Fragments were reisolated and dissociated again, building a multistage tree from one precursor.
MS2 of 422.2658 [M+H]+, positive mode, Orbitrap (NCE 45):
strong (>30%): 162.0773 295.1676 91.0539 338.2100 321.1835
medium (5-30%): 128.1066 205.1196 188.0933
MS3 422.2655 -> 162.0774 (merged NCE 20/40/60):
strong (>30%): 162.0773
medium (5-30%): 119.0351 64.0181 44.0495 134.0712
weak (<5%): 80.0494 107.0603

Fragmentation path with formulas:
C23H32N7O+ -(C16H24N2O)-> C7H8N5+
So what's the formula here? C23H31N7O. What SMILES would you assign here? c1cccc(CN2CCN(c3ncnc4c3cnn4CCNC(=O)CC(C)C)CC2)c1.
